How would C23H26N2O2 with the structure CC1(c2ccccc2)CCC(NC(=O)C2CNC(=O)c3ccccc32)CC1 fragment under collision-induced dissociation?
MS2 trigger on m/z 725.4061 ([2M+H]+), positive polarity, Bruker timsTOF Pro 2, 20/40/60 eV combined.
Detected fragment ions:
[363.207,100]; [162.056,35]; [334.181,26]; [191.082,21]; [173.133,8]; [105.070,7]; [725.406,6]
